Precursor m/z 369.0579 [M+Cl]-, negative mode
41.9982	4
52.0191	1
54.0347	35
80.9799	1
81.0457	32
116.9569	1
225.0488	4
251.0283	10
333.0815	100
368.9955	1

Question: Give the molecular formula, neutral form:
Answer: C18H14N4OS
Question: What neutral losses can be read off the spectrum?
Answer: ClH (hydrogen chloride) to 333.0815
Question: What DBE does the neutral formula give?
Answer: 14
Question: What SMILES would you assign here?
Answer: c1cc(-c2nc3ccccc3s2)ccc1NC(=O)c1ccnn1C
Question: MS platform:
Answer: Orbitrap ID-X, MSn scans merged into one pseudo-MS2
Question: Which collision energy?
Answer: merged NCE 15/20/40/60
